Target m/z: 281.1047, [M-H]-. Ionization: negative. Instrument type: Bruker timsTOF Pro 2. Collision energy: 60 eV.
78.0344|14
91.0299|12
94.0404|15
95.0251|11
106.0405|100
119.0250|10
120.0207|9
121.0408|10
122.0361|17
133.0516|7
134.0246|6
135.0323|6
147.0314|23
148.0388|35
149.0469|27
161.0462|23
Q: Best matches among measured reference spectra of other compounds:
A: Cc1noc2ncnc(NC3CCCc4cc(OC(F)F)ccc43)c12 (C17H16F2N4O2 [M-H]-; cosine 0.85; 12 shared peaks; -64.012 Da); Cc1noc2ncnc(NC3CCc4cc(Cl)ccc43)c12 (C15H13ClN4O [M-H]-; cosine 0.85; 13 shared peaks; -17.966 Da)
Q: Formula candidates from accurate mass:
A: C15H14N4O2 (+1.1 ppm), C12H20F2O3S (+6.6 ppm), C10H20FN2O4P (-8.8 ppm), C8H19N4O5P (+9.5 ppm); 27 CHNOPSFCl formulas within 10 ppm
Q: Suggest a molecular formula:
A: C15H14N4O2
Q: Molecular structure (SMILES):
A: Cc1noc2ncnc(NC3c4ccccc4CC3O)c12
